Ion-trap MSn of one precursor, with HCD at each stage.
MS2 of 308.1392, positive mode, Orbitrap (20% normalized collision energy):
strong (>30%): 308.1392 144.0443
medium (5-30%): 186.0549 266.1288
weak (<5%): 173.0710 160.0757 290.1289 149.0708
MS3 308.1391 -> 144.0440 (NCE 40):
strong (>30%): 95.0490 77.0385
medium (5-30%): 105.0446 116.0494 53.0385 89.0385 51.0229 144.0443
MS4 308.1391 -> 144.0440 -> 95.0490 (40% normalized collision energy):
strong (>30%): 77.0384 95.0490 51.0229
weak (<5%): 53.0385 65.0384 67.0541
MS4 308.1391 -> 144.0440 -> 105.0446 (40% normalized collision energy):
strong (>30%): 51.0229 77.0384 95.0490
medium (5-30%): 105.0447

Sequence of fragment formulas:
C18H18N3O2+ -(C9H12N2O)-> C9H6NO+
{"adduct": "[M+H]+", "formula": "C18H17N3O2", "smiles": "c1(C(=O)Nc2cc(C)cc(C)n2)c(-c2ccccc2)noc1C", "name": "N-(4,6-dimethylpyridin-2-yl)-5-methyl-3-phenyl-1,2-oxazole-4-carboxamide"}
